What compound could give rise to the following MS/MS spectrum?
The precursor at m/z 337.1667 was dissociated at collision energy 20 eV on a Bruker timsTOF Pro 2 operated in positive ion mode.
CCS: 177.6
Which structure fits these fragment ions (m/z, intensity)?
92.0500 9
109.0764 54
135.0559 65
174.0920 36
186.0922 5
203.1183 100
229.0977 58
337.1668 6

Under [M+H]+, neutral M equals 337.1667 - 1.0073 = 336.1594 Da.
formula_candidates=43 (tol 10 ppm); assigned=C19H20N4O2; error=+2.4 ppm; rdbe=12
Explaining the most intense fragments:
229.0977 C13H13N2O2+, loss of C6H8N2
203.1183 C12H15N2O+, loss of C7H6N2O
174.0920 C11H12NO+, loss of C8H9N3O
135.0559 C7H7N2O+, loss of C12H14N2O
109.0764 C6H9N2+, loss of C13H12N2O2
Bond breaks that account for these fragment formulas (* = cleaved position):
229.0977 *C(=O)NCCc1coc(-c2ccc(C)cc2)n1
203.1183 *NCCc1coc(-c2ccc(C)cc2)n1
174.0920 *Cc1coc(-c2ccc(C)cc2)n1
135.0559 *C(=O)NCc1ccccn1
Identification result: 3-{2-[2-(4-methylphenyl)-1,3-oxazol-4-yl]ethyl}-1-[(pyridin-2-yl)methyl]urea (C19H20N4O2) with SMILES c1(C)ccc(-c2nc(CCNC(=O)NCc3ccccn3)co2)cc1.
